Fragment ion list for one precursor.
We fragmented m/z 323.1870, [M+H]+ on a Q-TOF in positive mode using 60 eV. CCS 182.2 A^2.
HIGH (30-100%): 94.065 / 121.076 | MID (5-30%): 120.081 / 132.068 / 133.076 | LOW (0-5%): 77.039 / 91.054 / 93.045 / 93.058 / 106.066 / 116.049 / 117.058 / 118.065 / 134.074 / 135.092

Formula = C19H22N4O
Name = 3-(4-amino-5,6,7,8-tetrahydro-1,6-naphthyridin-6-yl)-1-(4-methylphenyl)pyrrolidin-2-one
Smiles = Cc1ccc(N2CCC(N3CCc4nccc(N)c4C3)C2=O)cc1
